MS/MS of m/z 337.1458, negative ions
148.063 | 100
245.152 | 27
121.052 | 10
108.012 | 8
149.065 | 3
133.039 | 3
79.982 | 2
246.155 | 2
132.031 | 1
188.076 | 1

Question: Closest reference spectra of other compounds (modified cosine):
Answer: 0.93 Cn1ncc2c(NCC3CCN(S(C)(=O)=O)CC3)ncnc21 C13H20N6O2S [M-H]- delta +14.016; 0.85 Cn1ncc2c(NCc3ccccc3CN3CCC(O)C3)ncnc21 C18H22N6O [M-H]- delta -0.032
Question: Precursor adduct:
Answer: [M-H]-
Question: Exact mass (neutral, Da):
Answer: 338.1525
Question: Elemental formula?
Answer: C14H22N6O2S
Question: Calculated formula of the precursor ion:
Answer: C14H21N6O2S-
Question: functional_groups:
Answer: sulfonamide, piperidine, pyrazole, pyrimidine
Question: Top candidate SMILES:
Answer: CCS(=O)(=O)N1CCC(CNc2ncnc3c2cnn3C)CC1
Question: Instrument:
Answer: Bruker timsTOF Pro 2
Question: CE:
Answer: 40 eV
Question: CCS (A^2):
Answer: 179.4
